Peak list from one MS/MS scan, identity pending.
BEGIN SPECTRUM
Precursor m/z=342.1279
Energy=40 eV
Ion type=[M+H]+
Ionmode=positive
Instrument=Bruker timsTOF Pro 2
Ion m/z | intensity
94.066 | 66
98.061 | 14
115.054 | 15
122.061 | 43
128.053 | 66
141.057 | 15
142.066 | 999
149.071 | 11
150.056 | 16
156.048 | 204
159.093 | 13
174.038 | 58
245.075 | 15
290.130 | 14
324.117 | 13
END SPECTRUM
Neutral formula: C18H19N3O2S. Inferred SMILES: CC12CCC(=O)N1C(C(=O)NCc1cccc3cccnc13)CS2.
